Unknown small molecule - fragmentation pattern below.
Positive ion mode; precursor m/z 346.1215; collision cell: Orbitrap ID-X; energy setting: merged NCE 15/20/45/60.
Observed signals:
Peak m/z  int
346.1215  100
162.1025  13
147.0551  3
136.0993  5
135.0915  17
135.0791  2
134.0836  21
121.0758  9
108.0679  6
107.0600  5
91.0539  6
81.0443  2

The [M+H]+ assignment implies a neutral mass of 346.1215 - 1.0073 = 345.1142 Da.
Taking C17H19N3O3S from the 36 candidates at 5 ppm (-1.4 ppm error, RDBE 10).
Interpreting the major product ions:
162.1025 C9H12N3+, loss of C8H8O3S
136.0993 C8H12N2+, loss of C9H8NO3S
135.0915 C8H11N2+, loss of C9H9NO3S
134.0836 C8H10N2+, loss of C9H10NO3S
121.0758 C7H9N2+, loss of C10H11NO3S
108.0679 C6H8N2+, loss of C11H12NO3S
91.0539 C7H7+, loss of C10H13N3O3S
Give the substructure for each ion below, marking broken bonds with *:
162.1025 *N1CCn2nc(C3CC3)cc2C1
108.0679 *c1cc(C2CC2)nn1*
Annotation: CC(=O)c1ccc(S(=O)(=O)N2CCn3nc(C4CC4)cc3C2)cc1, C17H19N3O3S
